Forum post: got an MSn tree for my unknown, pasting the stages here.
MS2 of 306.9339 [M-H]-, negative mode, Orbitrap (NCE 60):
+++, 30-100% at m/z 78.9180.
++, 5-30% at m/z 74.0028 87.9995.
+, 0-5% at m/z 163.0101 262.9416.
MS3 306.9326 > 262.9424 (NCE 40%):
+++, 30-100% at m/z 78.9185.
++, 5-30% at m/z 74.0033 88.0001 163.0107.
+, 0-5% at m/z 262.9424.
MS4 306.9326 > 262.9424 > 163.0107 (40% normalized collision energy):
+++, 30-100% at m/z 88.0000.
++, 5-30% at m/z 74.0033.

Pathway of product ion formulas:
C9H3BrF3N2O2- -(CO2)-> C8H3BrF3N2- -(BrFH2)-> C8HF2N2-
Formula: C9H4BrF3N2O2
Smiles: O=C(O)c1cn2cc(Br)cc(C(F)(F)F)c2n1
